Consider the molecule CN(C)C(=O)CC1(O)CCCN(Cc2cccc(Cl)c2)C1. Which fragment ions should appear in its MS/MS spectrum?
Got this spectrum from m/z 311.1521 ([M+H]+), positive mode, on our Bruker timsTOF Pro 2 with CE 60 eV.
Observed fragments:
m/e: 89.040; 90.047; 99.001; 125.016
RelativeIntensity: 10; 3; 7; 100
ion: C7H5+; C7H6+; -; C7H6Cl+
